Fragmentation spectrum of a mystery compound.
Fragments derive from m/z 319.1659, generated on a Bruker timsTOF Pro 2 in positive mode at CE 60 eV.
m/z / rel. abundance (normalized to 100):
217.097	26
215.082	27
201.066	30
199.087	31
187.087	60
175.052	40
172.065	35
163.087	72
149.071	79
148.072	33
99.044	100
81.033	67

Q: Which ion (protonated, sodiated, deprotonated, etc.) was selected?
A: [M+H]+
Q: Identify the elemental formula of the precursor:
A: C17H23N2O4+
Q: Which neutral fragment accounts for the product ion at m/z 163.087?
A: C8H12O3
Q: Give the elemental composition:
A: C17H22N2O4
Q: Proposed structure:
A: CCOC(=O)C1(C(=O)Nc2ccc3c(c2)N(C)CCO3)CCC1
Q: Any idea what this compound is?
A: ethyl 1-[(4-methyl-3,4-dihydro-2H-1,4-benzoxazin-6-yl)carbamoyl]cyclobutane-1-carboxylate
